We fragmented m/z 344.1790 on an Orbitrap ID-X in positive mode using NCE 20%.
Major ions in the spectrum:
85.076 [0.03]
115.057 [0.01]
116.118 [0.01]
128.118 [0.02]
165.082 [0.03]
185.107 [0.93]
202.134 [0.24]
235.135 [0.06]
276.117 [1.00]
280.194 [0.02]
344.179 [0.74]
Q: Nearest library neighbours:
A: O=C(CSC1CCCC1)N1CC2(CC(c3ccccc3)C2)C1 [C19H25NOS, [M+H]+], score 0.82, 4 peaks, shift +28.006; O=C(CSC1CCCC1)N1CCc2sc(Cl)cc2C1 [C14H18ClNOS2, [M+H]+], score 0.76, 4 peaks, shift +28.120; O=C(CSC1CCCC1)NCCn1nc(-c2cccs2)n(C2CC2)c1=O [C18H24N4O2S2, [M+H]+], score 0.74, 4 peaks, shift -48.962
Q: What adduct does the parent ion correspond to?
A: [M+H]+
Q: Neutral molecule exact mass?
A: 343.1718
Q: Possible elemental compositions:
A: C19H25N3OS (-0.3 ppm), C9H23F2N9OS (+0.8 ppm), C11H29N5O3S2 (+1.6 ppm), C15H28ClF2NO3 (-2.5 ppm); 19 CHNOPSFCl formulas within 5 ppm
Q: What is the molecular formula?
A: C19H25N3OS
Q: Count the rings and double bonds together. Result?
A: 9
Q: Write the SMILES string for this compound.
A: Cn1cc(-c2ccc(CCNC(=O)CSC3CCCC3)cc2)cn1
